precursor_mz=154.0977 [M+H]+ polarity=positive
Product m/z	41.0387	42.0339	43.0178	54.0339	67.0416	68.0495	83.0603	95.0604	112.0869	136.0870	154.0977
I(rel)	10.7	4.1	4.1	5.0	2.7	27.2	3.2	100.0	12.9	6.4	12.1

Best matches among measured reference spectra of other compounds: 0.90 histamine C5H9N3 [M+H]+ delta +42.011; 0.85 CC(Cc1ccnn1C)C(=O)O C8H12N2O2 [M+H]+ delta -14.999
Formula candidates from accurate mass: C7H11N3O (+1.4 ppm)
What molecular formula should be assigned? C7H11N3O
Assign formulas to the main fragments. 136.0870 C7H10N3+, 112.0869 C5H10N3+, 95.0604 C5H7N2+, 83.0603 C4H7N2+, 68.0495 C4H6N+, 54.0339 C3H4N+, 43.0178 C2H3O+, 42.0339 C2H4N+
Which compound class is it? Carboxylic acid derivatives
NP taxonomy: Alkaloids / Histidine alkaloids / Imidazole alkaloids
List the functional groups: amide; imidazole
Name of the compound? N-Acetylhistamine
Assigned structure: CC(=O)NCCc1cnc[nH]1
Reported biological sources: Spinacia oleracea, Caenorhabditis elegans
Instrument: Orbitrap ID-X, MSn scans merged into one pseudo-MS2
CE: merged NCE 20/30/40/60
